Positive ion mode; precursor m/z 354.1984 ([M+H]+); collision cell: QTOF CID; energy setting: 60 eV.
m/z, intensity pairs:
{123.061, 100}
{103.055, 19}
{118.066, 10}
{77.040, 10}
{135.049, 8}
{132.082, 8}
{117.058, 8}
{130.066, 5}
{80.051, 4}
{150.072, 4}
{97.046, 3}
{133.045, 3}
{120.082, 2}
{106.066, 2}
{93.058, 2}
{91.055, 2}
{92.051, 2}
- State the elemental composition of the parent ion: C21H25FN3O+
- Which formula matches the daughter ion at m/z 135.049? C8H6FN+
- Candidate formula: C21H24FN3O
- Count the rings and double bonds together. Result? 11
- SMILES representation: Cc1ccc(F)cc1CNCC1CC(=O)N(C2CC2)C1c1cccnc1
- Which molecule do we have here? (4S,5R)-1-cyclopropyl-4-({[(5-fluoro-2-methylphenyl)methyl]amino}methyl)-5-(pyridin-3-yl)pyrrolidin-2-one
